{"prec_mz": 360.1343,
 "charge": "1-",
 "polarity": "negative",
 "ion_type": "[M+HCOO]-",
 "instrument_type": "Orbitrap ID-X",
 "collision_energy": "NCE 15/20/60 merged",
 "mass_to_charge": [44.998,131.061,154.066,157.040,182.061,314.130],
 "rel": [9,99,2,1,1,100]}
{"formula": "C20H17N3O", "fragments": "314.130 C20H16N3O-, 131.061 C8H7N2-", "groups": "amide, benzene ring, pyridine, indole", "smiles": "O=C(CCc1ccc2ccccc2n1)Nc1cccc2cc[nH]c12"}
